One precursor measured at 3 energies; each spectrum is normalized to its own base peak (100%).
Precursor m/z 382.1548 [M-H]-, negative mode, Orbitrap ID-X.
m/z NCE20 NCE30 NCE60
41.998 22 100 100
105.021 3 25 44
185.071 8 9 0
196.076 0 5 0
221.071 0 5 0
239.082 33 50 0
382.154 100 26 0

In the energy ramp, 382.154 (C24H20N3O2-) starts as the base peak and 41.998 (CNO-) ends as it.
FRAGMENTS: 239.082 C14H11N2O2-; 41.998 CNO-
FORMULA: C24H21N3O2
SMILES: O=C(NCCc1c[nH]c2ccccc12)c1cc2occc2n1Cc1ccccc1
